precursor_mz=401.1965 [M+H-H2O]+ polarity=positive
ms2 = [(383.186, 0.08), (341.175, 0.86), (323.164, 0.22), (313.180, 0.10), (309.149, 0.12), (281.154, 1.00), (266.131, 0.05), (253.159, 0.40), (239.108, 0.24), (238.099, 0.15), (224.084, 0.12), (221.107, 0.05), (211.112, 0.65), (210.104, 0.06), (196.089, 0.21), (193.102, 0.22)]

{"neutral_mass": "418.1992", "candidate_formulas": "C17H36Cl2N2O5 (-0.8 ppm), C15H32ClFN4O6 (+0.8 ppm), C23H30O7 (+1.5 ppm), C19H29F3N4OS (-3.9 ppm); 62 CHNOPSFCl formulas within 5 ppm", "formula": "C23H30O7", "smiles": "O(C)C(=O)C1(C)CCC(=O)C2(C)c3c(O)cc(C(C)C)cc3C(O)C(OC(C)=O)C12", "instrument": "Orbitrap ID-X", "collision_energy": "stepped or merged NCE 15/20/60"}
